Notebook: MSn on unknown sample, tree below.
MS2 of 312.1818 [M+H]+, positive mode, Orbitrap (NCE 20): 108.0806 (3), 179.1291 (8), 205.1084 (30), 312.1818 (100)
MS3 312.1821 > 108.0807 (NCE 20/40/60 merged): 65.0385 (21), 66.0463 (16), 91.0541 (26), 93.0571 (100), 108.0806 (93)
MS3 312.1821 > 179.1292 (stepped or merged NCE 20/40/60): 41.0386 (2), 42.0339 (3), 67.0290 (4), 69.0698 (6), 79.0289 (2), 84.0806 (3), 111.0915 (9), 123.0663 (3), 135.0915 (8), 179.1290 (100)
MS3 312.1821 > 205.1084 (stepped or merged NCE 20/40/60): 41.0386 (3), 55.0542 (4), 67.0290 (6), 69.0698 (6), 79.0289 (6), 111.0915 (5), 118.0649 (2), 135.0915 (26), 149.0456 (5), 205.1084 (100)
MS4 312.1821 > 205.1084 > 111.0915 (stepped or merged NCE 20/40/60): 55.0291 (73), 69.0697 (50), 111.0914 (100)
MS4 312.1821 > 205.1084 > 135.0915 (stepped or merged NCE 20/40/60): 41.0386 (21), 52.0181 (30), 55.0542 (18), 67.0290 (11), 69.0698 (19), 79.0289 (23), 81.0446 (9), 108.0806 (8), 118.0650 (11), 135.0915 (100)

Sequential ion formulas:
C17H22N5O+ -(C10H12N4O)-> C7H10N+
C17H22N5O+ -(C8H7NO)-> C9H15N4+
C17H22N5O+ -(C7H9N)-> C10H13N4O+
Suggest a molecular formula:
C17H21N5O
Give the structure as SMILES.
Cc1cccc(NC(=O)Nc2cc(N3CCCCC3)ncn2)c1
